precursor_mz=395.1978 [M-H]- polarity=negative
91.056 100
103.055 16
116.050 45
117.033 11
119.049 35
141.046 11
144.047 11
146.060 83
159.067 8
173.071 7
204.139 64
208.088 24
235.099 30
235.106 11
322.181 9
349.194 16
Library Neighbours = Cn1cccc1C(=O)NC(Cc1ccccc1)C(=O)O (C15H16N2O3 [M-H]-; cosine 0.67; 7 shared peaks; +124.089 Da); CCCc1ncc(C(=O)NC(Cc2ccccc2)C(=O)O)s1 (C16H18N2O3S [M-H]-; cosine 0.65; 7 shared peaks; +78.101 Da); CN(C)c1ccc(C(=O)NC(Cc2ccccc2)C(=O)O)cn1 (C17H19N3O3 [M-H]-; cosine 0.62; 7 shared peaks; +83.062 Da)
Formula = C23H28N2O4
Precursor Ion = C23H27N2O4-
Fragments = 204.139 C13H18NO-, 146.060 C9H8NO-, 119.049 C8H7O-, 116.050 C8H6N-, 91.056 C7H7-
Smiles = CC1CN(Cc2ccc(C(=O)NC(Cc3ccccc3)C(=O)O)cc2)CC(C)O1
Instrument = Bruker timsTOF Pro 2
Collision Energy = 60 eV
Ccs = 212.6
